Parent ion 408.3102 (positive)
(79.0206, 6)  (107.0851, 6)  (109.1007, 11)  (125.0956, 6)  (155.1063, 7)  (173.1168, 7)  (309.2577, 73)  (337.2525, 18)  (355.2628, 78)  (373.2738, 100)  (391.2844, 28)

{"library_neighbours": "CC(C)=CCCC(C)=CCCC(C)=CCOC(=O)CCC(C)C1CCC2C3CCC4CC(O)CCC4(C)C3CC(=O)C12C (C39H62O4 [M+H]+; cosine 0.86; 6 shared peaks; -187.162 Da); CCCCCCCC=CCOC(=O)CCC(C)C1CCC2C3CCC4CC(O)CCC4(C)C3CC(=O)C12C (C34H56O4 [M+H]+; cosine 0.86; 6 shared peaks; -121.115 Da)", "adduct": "[M+NH4]+", "neutral_mass": "390.2770", "candidate_formulas": "C18H39N4O3P (+1.0 ppm), C24H38O4 (-1.6 ppm), C17H35F5N4 (-4.6 ppm); 11 CHNOPSFCl formulas within 5 ppm", "formula": "C24H38O4", "groups": "carboxylic acid; ketone; alcohol; steroid-type tetracycle", "smiles": "CC(CCC(=O)O)C1CCC2C3CCC4CC(O)CCC4(C)C3CC(=O)C12C", "name": "12-Ketolithocholic acid", "instrument": "Orbitrap ID-X", "collision_energy": "NCE 20"}
